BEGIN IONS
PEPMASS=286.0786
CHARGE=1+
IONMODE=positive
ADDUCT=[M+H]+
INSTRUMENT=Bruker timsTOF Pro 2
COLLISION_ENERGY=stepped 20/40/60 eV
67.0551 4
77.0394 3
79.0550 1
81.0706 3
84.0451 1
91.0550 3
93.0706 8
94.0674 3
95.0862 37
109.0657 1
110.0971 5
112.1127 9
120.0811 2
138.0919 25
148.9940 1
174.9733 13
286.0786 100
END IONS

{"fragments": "174.9733 C5H4ClN2OS+, 138.0919 C8H12NO+, 112.1127 C7H14N+, 95.0862 C7H11+, 93.0706 C7H9+", "formula": "C12H16ClN3OS", "rdbe": "6", "groups": "urea, pyrrolidine, aryl chloride", "smiles": "Cc1nsc(NC(=O)N2CC3CCCC2C3)c1Cl"}
